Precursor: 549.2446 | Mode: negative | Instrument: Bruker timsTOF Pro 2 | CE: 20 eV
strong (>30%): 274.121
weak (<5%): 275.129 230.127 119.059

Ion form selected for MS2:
[2M-H]-
Which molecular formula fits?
C14H17N3O3
Which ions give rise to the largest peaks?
274.121 C14H16N3O3-
